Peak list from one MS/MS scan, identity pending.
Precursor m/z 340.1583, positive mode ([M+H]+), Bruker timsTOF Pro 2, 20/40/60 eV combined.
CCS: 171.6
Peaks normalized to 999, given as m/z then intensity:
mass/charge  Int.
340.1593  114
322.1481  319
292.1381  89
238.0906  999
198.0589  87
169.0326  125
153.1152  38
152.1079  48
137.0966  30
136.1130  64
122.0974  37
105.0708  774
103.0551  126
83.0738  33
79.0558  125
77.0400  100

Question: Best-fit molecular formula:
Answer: C17H25NO4S
Question: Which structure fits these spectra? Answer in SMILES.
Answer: C1CC(O)C(C2CCCN2S(=O)(=O)c2ccccc2CC)CO1
